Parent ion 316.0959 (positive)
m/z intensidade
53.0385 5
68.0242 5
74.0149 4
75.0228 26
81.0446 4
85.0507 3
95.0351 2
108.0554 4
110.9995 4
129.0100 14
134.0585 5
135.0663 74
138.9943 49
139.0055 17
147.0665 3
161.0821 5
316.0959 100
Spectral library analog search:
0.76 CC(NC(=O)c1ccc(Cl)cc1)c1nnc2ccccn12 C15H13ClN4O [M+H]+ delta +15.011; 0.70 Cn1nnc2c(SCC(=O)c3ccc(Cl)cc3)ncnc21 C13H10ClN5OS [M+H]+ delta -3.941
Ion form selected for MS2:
[M+H]+
Theoretical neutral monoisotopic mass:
315.0887
Formula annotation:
C15H14ClN5O
Which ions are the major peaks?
161.0821 C8H9N4+, 138.9943 C7H4ClO+, 135.0663 C6H7N4+, 134.0585 C6H6N4+, 110.9995 C6H4Cl+, 75.0228 C6H3+, 74.0149 C6H2+
Predicted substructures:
amide; benzene ring; pyrimidine; aryl chloride
Putative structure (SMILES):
O=C(NCCCc1cnc2ncnn2c1)c1cccc(Cl)c1
Instrument:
Orbitrap ID-X, MSn scans merged into one pseudo-MS2
Which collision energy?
NCE 20/40/45/60 merged
